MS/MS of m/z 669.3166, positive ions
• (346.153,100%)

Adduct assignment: [2M+Na]+
Empirical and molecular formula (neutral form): C19H21N3O2
Assigned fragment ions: 346.153 C19H21N3NaO2+
Double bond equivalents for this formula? 11
Suggested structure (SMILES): Cc1cccc(CN(C(=O)CNC(=O)c2ccccn2)C2CC2)c1
Chemical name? N-cyclopropyl-N-[(3-methylphenyl)methyl]-2-[(pyridin-2-yl)formamido]acetamide
MS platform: Bruker timsTOF Pro 2
Collision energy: 20/40/60 eV combined
Collision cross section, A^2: 255.7
